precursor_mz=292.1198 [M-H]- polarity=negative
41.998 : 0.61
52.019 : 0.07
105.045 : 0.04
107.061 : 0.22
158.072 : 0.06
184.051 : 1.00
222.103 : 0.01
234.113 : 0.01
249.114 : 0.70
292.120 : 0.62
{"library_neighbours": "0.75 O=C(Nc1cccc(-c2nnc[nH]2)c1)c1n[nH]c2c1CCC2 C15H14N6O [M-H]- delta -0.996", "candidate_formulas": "C8H19N7O3S (+0.2 ppm), C16H15N5O (-2.0 ppm), C15H19NO5 (+2.6 ppm), C10H20ClF4N3 (-3.8 ppm); 11 CHNOPSFCl formulas within 5 ppm", "formula": "C16H15N5O", "fragments": "184.051 C10H6N3O-; 158.072 C9H8N3-; 107.061 C6H7N2-; 105.045 C6H5N2-; 52.019 C3H2N-; 41.998 CNO-", "diagnostic_ions": "41.998 = cyanate", "smiles": "O=C(Nc1cccc(-c2ccn[nH]2)c1)c1n[nH]c2c1CCC2", "instrument": "Orbitrap ID-X", "collision_energy": "NCE 30%"}
